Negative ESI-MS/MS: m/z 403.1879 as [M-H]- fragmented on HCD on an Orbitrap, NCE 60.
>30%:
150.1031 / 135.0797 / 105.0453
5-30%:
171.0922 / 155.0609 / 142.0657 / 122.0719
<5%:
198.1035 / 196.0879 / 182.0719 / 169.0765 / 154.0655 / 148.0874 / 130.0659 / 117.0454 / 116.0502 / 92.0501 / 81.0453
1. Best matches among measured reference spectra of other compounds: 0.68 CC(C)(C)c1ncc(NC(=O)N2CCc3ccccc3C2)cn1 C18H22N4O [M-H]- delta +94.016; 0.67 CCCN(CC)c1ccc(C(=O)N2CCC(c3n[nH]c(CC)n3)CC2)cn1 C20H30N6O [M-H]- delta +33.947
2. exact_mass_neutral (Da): 404.1961
3. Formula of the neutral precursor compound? C22H24N6O2
4. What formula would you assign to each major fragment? 171.0922 C11H11N2-, 155.0609 C10H7N2-, 150.1031 C8H12N3-, 142.0657 C10H8N-, 135.0797 C7H9N3-, 122.0719 C6H8N3-, 117.0454 C7H5N2-, 105.0453 C6H5N2-
5. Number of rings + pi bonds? 14
6. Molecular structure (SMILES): Cn1nc2c(c1NC(=O)C(=O)N1CCc3c(cnn3-c3ccccc3)C1)CCCC2
